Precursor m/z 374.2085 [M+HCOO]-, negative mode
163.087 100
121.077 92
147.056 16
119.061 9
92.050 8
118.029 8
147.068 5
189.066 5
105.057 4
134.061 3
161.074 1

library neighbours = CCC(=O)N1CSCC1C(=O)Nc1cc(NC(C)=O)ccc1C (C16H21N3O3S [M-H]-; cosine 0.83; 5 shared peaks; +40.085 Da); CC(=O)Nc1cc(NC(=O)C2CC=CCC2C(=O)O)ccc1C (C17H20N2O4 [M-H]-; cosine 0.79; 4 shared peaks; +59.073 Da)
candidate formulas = C19H27N3O2 (-0.1 ppm), C9H25F2N9O2 (+1.1 ppm), C9H28FN9OS (-5.6 ppm); 18 CHNOPSFCl formulas within 10 ppm
formula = C19H27N3O2
precursor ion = C20H28N3O4-
fragments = 163.087 C9H11N2O-; 147.056 C8H7N2O-; 121.077 C7H9N2-; 119.061 C7H7N2-; 92.050 C6H6N-
groups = amide, urea, benzene ring
smiles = CC(=O)Nc1cccc(CNC(=O)NC(C)C2CC3CCC2C3)c1
instrument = Bruker timsTOF Pro 2
collision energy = 60 eV
ccs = 191.6
